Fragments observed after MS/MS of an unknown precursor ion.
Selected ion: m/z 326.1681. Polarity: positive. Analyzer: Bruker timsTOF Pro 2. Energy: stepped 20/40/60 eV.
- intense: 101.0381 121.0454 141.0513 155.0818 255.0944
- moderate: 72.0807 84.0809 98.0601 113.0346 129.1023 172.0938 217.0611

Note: [M+H]+ assumed; M = 326.1681 - 1.0073 = 325.1608 Da.
29 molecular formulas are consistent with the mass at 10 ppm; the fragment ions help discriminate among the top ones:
C9H21F2N9S -0.1 ppm, 70%
C11H19N9O3 -0.8 ppm, 90%
C16H21F2N3O2 +2.0 ppm, 98%
C9H18F3N9O +6.7 ppm, 77%
C15H23N3O5 -9.1 ppm, 76%
Scoring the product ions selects C16H21F2N3O2 (mass error +2.0 ppm, RDBE 7).
Fragment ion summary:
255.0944 C12H13F2N2O2+, loss of pyrrolidine (C4H9N)
172.0938 C9H12F2N+, loss of C7H10N2O2
155.0818 C7H11N2O2+, loss of C9H11F2N
141.0513 C8H7F2+, loss of C8H15N3O2
129.1023 C6H13N2O+, loss of C10H9F2NO
101.0381 C8H5+, loss of C8H17F2N3O2
98.0601 C5H8NO+, loss of C11H14F2N2O
84.0809 C5H10N+, loss of C11H12F2N2O2
72.0807 C4H10N+, loss of C12H12F2N2O2
Formula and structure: C16H21F2N3O2; CC(c1cc(F)ccc1F)N(C)C(=O)NCC(=O)N1CCCC1
